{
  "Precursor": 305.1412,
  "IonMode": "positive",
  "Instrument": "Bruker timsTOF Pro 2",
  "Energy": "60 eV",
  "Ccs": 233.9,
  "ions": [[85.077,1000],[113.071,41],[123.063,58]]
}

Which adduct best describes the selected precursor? [M+H]+
Chemical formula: C15H17FN4O2
Product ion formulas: 113.071 C5H9N2O+, 85.077 C4H9N2+
So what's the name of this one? 4-({3-[(4-fluoro-2-methylphenyl)methyl]-1,2,4-oxadiazol-5-yl}methyl)piperazin-2-one
SMILES: Cc1cc(F)ccc1Cc1noc(CN2CCNC(=O)C2)n1
